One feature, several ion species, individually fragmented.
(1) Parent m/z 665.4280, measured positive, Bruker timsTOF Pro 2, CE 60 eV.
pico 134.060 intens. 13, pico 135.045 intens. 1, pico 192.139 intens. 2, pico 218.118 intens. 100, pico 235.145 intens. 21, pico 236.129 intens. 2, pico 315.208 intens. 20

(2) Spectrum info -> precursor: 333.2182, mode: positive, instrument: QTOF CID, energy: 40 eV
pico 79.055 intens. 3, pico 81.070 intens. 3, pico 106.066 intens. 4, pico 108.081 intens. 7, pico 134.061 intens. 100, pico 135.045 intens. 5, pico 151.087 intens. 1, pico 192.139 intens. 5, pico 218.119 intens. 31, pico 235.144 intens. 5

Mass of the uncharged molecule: 332.2104 from 665.4280 as [2M+H]+, 332.2109 from 333.2182 as [M+H]+.
1. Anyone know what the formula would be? C19H28N2O3
2. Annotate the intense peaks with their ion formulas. from the [2M+H]+ precursor, 315.208 C19H27N2O2+; 235.145 C13H19N2O2+; 218.118 C13H16NO2+; 134.060 C8H8NO+
3. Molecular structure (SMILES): C1(O)(CCNC(=O)c2ccc(NC(=O)CC(C)C)c(C)c2)CCC1
